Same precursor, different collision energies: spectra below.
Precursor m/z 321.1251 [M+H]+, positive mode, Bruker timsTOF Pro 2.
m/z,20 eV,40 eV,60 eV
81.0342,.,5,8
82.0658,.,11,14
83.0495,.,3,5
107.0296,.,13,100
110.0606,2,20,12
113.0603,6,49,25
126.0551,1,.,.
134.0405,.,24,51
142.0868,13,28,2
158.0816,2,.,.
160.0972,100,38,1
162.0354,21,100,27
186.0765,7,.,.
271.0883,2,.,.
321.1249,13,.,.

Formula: C16H17FN2O4
Smiles: COC(=O)C1(O)CCN(C(=O)c2cc3cc(F)ccc3[nH]2)CC1
Name: methyl 1-(5-fluoro-1H-indole-2-carbonyl)-4-hydroxypiperidine-4-carboxylate
